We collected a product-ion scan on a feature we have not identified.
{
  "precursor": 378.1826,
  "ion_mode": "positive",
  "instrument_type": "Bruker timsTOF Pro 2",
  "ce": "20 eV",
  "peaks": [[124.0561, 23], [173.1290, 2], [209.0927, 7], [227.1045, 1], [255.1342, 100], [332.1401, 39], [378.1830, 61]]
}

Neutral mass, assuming [M+H]+: 378.1826 - 1.0073 = 377.1753 Da.
There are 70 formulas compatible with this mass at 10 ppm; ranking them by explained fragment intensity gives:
C19H24FN3O4 +0.6 ppm, 100%
C16H25F2N3O5 -2.4 ppm, 100%
C19H27N3O3S -5.3 ppm, 100%
C14H27N5O5S +5.4 ppm, 100%
C20H20FN7 -2.9 ppm, 99%
Fragment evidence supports C19H24FN3O4 and C16H25F2N3O5 equally; accepted formula C19H24FN3O4 at +0.6 ppm with RDBE 9.
Interpreting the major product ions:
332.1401 C17H19FN3O3+, loss of ethanol (C2H6O)
255.1342 C12H19N2O4+, loss of C7H6FN
124.0561 C7H7FN+, loss of C12H18N2O4
Record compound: ethyl N-{1-[1-(4-fluorophenyl)-5-oxopyrrolidine-3-carbonyl]piperidin-3-yl}carbamate [C19H24FN3O4] CCOC(=O)NC1CCCN(C(=O)C2CC(=O)N(c3ccc(F)cc3)C2)C1
